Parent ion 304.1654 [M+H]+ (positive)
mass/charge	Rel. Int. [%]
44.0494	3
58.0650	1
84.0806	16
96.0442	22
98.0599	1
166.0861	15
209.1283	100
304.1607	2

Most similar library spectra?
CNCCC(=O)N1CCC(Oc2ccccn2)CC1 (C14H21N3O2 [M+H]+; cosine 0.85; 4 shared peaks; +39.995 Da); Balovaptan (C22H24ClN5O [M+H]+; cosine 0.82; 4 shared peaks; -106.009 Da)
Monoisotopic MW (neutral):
303.1583
Formula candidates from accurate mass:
C16H21N3O3 (-0.6 ppm), C12H25F3NO2P (+2.1 ppm), C13H22FN3O4 (-4.3 ppm); 12 CHNOPSFCl formulas within 5 ppm
Best-fit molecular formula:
C16H21N3O3
Name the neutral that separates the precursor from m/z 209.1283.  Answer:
C5H5NO
Number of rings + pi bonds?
8
SMILES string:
CN1CC(C(=O)N2CCC(Oc3ccccn3)CC2)CC1=O
Which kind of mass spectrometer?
Orbitrap ID-X
Which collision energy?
30% (normalized)
